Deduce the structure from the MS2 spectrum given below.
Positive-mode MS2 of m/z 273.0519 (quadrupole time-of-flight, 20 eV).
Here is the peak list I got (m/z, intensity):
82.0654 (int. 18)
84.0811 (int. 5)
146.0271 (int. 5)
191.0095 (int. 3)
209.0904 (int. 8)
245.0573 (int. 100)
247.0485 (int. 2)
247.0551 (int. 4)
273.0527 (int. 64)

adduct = [M+H-NH3]+
formula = C8H14F3N3O3S
smiles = NS(=O)(=O)N1CCC(C(=O)NCC(F)(F)F)CC1
name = 1-sulfamoyl-N-(2,2,2-trifluoroethyl)piperidine-4-carboxamide
